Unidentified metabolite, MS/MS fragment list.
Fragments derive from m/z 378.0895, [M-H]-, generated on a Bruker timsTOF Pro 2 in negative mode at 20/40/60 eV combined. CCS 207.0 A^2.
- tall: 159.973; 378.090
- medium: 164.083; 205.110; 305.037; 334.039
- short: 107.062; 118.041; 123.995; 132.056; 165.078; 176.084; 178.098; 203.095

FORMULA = C17H19Cl2N5O
GROUPS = amide; aniline nitrogen; benzene ring; pyrrolidine; aryl chloride
SMILES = CN(C)C(=O)c1ccc(NC2CCN(c3ccc(Cl)cc3Cl)C2)nn1
